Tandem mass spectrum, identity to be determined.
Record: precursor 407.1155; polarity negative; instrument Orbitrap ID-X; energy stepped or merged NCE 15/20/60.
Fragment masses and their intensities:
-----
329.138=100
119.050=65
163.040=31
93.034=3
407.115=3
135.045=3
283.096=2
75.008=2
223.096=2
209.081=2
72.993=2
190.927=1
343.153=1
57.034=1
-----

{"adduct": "[M-H]-", "neutral_mass": "408.1243", "precursor_ion": "C20H23O7S-", "fragments": "329.138 C19H21O5-, 163.040 C9H7O3-, 119.050 C8H7O-", "formula": "C20H24O7S", "rdbe": "9", "class": "Phenylpropanoids and polyketides / Phenylpropanoic acids", "groups": "carboxylic acid; benzene ring", "smiles": "CCOC(Cc1ccc(OCCc2ccc(OS(C)(=O)=O)cc2)cc1)C(=O)O", "name": "Tesaglitazar"}
